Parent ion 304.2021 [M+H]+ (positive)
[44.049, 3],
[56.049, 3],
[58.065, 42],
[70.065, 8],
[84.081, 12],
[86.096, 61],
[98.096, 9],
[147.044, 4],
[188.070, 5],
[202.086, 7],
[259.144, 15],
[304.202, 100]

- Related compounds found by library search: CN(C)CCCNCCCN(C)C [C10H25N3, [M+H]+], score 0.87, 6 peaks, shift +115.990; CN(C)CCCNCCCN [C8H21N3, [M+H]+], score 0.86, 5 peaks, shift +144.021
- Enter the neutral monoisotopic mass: 303.1947
- Determine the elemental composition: C17H25N3O2
- Ion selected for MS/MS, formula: C17H26N3O2+
- Fragment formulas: 259.144 C15H19N2O2+, 202.086 C12H12NO2+, 188.070 C11H10NO2+, 98.096 C6H12N+, 86.096 C5H12N+, 84.081 C5H10N+, 70.065 C4H8N+, 58.065 C3H8N+
- Is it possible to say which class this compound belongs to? Phenylpropanoids and polyketides / Coumarins and derivatives
- Inferred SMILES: CN(C)CCCNCCCNc1cc(=O)oc2ccccc12
- Instrument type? Orbitrap ID-X, MSn scans merged into one pseudo-MS2
- Collision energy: stepped or merged NCE 20/40/45/60
